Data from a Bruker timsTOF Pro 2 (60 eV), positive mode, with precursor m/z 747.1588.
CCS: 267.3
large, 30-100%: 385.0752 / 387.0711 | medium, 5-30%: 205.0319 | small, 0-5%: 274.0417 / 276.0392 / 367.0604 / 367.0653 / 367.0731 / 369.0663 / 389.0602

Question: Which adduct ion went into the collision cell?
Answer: [2M+Na]+
Question: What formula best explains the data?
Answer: C18H19ClN2O2S
Question: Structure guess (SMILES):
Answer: C(=O)(c1cc2c(s1)CCCC2)N(C)CC(=O)Nc1ccccc1Cl
